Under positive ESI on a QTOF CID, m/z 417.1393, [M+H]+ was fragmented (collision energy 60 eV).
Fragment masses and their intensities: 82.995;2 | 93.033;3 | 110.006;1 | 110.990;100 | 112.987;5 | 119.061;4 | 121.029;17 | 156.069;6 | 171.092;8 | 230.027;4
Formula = C23H20N4O2S
Groups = amide; benzene ring; pyrrolidine; thiophene; imidazole
Smiles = O=C(Nc1ccc(C(=O)N2CCCC2c2nc3ccccc3[nH]2)cc1)c1cccs1
